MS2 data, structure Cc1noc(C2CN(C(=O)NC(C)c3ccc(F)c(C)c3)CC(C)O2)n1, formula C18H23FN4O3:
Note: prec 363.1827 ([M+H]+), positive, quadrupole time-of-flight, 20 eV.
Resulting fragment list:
> 115.054 (4) "C9H7+"
> 137.077 (100) "C9H10F+"
> 184.110 (4)
> 210.088 (59) "C9H12N3O3+"
> 227.115 (53) "C9H15N4O3+"
CCS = 189.3
